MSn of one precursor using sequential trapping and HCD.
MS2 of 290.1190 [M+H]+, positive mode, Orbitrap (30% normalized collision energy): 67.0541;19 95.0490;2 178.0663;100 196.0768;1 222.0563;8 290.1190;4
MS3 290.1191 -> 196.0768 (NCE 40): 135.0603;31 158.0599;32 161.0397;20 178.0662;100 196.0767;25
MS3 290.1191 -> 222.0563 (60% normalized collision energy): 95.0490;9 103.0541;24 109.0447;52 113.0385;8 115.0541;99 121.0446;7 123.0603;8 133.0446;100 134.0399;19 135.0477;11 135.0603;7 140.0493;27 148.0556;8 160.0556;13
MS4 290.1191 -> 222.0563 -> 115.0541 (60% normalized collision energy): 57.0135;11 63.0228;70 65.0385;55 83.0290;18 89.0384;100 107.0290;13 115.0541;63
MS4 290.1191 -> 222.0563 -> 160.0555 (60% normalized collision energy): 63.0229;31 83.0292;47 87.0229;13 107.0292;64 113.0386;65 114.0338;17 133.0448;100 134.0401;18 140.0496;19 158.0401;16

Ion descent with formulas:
C16H17FNO3+ -(C6H6O)-> C10H11FNO2+
C16H17FNO3+ -(C5H8)-> C11H9FNO3+ -(C2H2FNO3)-> C9H7+
C16H17FNO3+ -(C5H8)-> C11H9FNO3+ -(CH2O3)-> C10H7FN+
Question: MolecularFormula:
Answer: C16H16FNO3
Question: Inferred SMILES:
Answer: O=C(O)c1ccc(F)c2c1CN(C(=O)C1CC=CC1)CC2
